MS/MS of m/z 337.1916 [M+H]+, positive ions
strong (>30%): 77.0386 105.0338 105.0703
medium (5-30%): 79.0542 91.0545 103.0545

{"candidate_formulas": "C21H24N2O2 (+1.6 ppm), C19H29O3P (-3.3 ppm), C18H28ClF3 (+3.5 ppm), C14H21FN8O (+6.2 ppm), C14H29FN4S2 (+7.6 ppm); 31 CHNOPSFCl formulas within 10 ppm", "formula": "C21H24N2O2", "precursor_ion": "C21H25N2O2+", "rdbe": "11", "smiles": "CC(CC(=O)N1CCN(C(=O)c2ccccc2)CC1)c1ccccc1", "instrument": "Bruker timsTOF Pro 2", "collision_energy": "60 eV", "ccs": "183.2"}
